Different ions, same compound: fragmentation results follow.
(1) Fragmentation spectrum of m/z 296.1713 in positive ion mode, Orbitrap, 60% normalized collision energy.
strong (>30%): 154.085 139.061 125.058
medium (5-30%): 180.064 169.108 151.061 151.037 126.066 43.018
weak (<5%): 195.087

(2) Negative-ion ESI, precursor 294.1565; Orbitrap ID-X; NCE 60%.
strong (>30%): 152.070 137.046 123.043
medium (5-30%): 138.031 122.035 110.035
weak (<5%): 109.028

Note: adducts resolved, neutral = 295.1640 from 296.1713 as [M+H]+; 295.1638 from 294.1565 as [M-H]-.
FORMULA: C13H21N5O3
FRAGMENTS: from the [M-H]- precursor, 152.070 C6H8N4O-, 137.046 C5H5N4O-, 123.043 C5H5N3O-, 122.035 C5H4N3O-
SMILES: COc1ncnc(N(C)C)c1NC(=O)NC1(C)CCOC1
